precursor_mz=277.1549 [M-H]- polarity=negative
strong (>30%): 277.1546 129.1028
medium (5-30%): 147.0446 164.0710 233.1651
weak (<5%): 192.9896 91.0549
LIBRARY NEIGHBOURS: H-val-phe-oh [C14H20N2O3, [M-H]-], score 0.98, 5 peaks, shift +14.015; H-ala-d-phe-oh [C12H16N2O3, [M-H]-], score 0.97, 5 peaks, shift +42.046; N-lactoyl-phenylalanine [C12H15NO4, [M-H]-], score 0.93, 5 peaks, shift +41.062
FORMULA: C15H22N2O3
CLASS: Amino acids, peptides, and analogues
SMILES: CC(C)CC(N)C(=O)NC(Cc1ccccc1)C(=O)O
NAME: H-leu-phe-oh
INSTRUMENT: Orbitrap ID-X
COLLISION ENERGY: NCE 20
